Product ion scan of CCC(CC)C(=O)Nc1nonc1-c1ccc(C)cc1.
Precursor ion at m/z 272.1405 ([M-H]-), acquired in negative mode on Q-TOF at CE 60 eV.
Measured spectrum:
MZ:68.0009 int:22 / MZ:95.0245 int:100 / MZ:109.0411 int:4 / MZ:139.0871 int:87
Collision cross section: 166.3
